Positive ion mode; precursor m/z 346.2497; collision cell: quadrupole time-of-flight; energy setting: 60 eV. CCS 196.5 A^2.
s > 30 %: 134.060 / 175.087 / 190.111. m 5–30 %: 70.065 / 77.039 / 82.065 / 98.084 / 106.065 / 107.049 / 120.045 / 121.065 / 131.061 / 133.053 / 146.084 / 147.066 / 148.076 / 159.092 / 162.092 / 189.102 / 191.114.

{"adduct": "[M+H]+", "formula": "C20H31N3O2", "smiles": "C1CN(CCC(=O)NC2CCCCC2)CCN1c1ccccc1OC"}
